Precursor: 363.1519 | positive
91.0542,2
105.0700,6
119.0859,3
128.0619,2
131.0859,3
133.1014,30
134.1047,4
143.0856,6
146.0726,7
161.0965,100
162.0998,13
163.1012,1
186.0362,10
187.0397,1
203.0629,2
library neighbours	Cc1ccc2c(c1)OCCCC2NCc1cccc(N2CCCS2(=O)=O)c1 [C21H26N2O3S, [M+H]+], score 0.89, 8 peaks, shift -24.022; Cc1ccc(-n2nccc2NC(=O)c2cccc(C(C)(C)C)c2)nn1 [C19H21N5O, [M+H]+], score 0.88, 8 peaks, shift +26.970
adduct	[M+H]+
neutral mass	362.1442
formula	C19H20F2N2O3
smiles	Cc1cc(C)c2c(c1)C(NC(=O)c1cccnc1OCC(F)F)CCO2
instrument	Bruker timsTOF Pro 2
collision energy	40 eV
ccs	181.2
